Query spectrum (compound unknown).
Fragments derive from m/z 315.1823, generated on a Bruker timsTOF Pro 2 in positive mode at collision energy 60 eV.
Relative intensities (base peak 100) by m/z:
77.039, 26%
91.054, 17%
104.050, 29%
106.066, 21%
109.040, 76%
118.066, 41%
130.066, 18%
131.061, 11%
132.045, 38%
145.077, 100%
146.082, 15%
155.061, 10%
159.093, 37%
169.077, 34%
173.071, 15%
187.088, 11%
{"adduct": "[M+H]+", "formula": "C17H22N4O2", "groups": "amide; primary amine; benzene ring; pyrazole", "name": "N-[3-(aminomethyl)phenyl]-3-methyl-1-(oxan-4-yl)-1H-pyrazole-5-carboxamide", "smiles": "Cc1cc(C(=O)Nc2cccc(CN)c2)n(C2CCOCC2)n1"}
